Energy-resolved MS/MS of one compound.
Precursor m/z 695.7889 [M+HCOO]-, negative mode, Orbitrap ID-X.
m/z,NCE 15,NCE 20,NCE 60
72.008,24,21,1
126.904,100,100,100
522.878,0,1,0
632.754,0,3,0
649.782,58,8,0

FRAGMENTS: 649.782 C15H11I3NO4-, 72.008 C2H2NO2-
FORMULA: C15H12I3NO4
CLASS: Carboxylic acids and derivatives / Amino acids, peptides, and analogues
NAME: liothyronine
SMILES: NC(Cc1cc(I)c(Oc2ccc(O)c(I)c2)c(I)c1)C(=O)O
